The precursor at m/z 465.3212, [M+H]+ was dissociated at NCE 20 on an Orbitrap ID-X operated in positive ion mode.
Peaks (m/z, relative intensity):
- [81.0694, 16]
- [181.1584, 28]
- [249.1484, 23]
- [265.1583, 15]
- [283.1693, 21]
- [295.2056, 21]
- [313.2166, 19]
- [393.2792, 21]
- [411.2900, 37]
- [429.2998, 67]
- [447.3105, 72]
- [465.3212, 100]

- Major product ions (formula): 447.3105 C27H43O5+, 429.2998 C27H41O4+, 411.2900 C27H39O3+
- what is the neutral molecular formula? C27H44O6
- Equivalents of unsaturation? 6
- State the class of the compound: Steroids and steroid derivatives
- Molecular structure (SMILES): CC(C)CCC(O)C(C)(O)C1CCC2(O)C3=CC(=O)C4CC(O)C(O)CC4(C)C3CCC12C
- Name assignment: Ponasterone A
- What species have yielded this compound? Taxus cuspidata, Taxus brevifolia, Pteridium aquilinum and 5 more
